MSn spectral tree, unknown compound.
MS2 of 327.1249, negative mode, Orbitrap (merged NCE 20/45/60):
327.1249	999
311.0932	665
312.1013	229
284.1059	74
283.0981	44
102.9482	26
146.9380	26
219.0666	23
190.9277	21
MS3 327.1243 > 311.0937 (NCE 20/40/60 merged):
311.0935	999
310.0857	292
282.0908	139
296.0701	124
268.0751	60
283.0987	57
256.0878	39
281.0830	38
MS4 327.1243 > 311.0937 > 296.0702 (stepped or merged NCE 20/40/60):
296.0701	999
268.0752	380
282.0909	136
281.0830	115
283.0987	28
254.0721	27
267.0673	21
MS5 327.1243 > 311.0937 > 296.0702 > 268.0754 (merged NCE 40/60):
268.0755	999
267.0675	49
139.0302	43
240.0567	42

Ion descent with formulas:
C20H15N4O- -(CH4)-> C19H11N4O- -(CH3)-> C18H8N4O- -(CO)-> C17H8N4-
What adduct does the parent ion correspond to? [M-H]-. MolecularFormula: C20H16N4O. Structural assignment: c12ccccc1n1c(Nc3cccc(OC)c3)cc(C)c(C#N)c1n2.
